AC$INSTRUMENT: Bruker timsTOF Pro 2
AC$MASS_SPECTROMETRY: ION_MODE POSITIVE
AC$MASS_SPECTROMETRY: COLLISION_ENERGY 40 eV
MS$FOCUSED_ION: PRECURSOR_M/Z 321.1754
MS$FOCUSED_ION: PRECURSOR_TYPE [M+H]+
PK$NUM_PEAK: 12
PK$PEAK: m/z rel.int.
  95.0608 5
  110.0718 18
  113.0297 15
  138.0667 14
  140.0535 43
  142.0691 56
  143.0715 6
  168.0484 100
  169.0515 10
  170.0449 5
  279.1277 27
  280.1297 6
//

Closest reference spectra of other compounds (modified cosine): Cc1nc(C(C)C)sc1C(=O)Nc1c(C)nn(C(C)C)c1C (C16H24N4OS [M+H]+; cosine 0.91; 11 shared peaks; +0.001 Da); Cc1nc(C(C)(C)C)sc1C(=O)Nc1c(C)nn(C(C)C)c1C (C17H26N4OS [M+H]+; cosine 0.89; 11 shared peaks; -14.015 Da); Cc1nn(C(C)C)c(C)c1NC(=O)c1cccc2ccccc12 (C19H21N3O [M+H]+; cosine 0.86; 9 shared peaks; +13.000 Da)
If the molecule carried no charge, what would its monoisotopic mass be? 320.1671
Possible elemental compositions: C16H24N4OS (+3.3 ppm), C13H28N4OS2 (-7.3 ppm), C9H21FN10S (+8.1 ppm), C17H25N2O2P (+8.6 ppm); 27 CHNOPSFCl formulas within 10 ppm
Determine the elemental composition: C16H24N4OS
Which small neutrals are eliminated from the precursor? C3H6 (propene) to 279.1277
Structure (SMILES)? CCCc1nc(C)c(C(=O)Nc2c(C)nn(C(C)C)c2C)s1
